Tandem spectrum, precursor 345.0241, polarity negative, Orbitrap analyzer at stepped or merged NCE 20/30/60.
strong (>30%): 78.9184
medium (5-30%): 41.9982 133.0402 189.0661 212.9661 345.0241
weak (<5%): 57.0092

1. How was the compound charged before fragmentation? [M-H]-
2. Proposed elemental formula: C16H15BrN2O2
3. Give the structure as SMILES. O=C(CCc1ccccc1)NNC(=O)c1ccccc1Br
